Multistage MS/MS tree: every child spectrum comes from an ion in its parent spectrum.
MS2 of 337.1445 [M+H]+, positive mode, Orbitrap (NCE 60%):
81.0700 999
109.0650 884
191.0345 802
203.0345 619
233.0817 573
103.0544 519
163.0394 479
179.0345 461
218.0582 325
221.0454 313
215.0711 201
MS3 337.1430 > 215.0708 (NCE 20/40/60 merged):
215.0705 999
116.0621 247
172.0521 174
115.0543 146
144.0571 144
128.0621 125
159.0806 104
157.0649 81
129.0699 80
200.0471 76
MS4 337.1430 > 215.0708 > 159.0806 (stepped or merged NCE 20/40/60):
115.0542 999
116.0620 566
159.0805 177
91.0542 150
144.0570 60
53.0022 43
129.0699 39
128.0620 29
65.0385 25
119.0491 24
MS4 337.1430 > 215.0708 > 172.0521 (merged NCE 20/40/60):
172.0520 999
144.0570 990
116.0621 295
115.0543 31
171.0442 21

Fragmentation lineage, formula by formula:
C21H21O4+ -(C8H10O)-> C13H11O3+ -(C2O2)-> C11H11O+
C21H21O4+ -(C8H10O)-> C13H11O3+ -(C2H3O)-> C11H8O2+
Q: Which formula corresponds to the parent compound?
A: C21H20O4
Q: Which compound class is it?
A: Pyranoflavonoids
Q: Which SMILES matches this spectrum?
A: COc1cc2c(c3c1C(=O)CC(c1ccccc1)O3)C1C(O2)C1(C)C
